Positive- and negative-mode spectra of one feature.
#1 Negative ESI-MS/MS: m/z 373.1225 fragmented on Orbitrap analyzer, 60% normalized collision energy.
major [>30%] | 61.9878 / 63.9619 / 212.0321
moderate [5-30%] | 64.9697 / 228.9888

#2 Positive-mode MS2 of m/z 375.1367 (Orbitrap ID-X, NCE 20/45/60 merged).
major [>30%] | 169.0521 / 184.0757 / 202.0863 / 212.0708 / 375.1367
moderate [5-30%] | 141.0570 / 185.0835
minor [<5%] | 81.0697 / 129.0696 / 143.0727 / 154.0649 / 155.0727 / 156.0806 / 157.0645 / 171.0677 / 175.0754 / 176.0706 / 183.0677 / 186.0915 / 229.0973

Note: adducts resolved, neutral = 374.1298 from 373.1225 as [M-H]-, 374.1294 from 375.1367 as [M+H]+.
1. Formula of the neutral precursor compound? C19H22N2O4S
2. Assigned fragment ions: from the [M-H]- precursor, 64.9697 HO2S-, 63.9619 O2S-
3. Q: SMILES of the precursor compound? COc1ccc(-c2cncc(C(=O)NCC3CCS(=O)(=O)CC3)c2)cc1
